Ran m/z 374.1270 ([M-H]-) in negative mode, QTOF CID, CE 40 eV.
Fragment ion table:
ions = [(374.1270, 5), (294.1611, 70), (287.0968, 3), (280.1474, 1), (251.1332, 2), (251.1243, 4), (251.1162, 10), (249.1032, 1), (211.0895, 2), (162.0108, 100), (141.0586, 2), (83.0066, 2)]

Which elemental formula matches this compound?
C19H22ClN3O3
In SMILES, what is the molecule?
c1ccc2c(Cl)ccc(C(=O)N3CCCC(N(C)CC(=O)O)CC3)c2n1
